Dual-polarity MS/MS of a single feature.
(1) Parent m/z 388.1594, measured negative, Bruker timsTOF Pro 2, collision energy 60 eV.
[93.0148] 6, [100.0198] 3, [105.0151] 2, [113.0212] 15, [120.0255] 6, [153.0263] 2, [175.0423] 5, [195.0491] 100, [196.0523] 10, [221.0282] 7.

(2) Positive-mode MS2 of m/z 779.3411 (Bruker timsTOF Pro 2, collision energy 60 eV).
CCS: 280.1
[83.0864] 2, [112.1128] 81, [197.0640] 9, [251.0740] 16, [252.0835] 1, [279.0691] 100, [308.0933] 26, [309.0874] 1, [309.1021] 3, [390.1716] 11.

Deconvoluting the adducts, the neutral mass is 389.1667 from 388.1594 as [M-H]-, 389.1669 from 779.3411 as [2M+H]+.
{"formula": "C19H21F2N5O2", "fragments": "from the [M-H]- precursor, 221.0282 C9H3F2N4O-; 195.0491 C8H5F2N4-; 175.0423 C8H4FN4-; 113.0212 C6H3F2-; 93.0148 C6H2F-", "smiles": "O=C(Nc1nc(-c2c(F)cccc2F)n[nH]1)C1CC(=O)N(C2CCCCC2)C1", "name": "1-cyclohexyl-N-[3-(2,6-difluorophenyl)-1H-1,2,4-triazol-5-yl]-5-oxopyrrolidine-3-carboxamide"}
